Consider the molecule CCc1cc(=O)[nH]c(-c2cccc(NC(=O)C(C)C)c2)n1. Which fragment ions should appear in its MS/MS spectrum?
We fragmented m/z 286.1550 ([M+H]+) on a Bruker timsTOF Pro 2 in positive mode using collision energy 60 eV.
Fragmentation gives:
mz,Abundance,annotation
189.1041,3,
173.0710,5,C10H9N2O+
144.0809,2,C10H10N+
120.0457,6,C7H6NO+
119.0610,100,
118.0524,4,
102.0345,3,C7H4N+
98.0612,24,
92.0500,51,C6H6N+
91.0423,7,C6H5N+
81.0328,3,
CCS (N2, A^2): 172.6
